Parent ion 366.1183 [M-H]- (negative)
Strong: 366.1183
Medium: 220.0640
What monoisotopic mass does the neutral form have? 367.1263
Possible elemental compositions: C9H24F2N5O4PS (+0.3 ppm), C21H19ClFN3 (+1.2 ppm), C13H25F4NO2S2 (-1.9 ppm), C18H20ClF2N3O (-2.0 ppm), C15H23F2NO5S (-2.5 ppm); 45 CHNOPSFCl formulas within 5 ppm
Predicted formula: C18H20ClF2N3O
Compute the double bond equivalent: 9
Structure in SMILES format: C1CC(F)(F)CCC1C(=O)N1CCCC1c1nc2ccc(Cl)cc2[nH]1
Which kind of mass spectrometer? Orbitrap ID-X
Which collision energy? NCE 20%
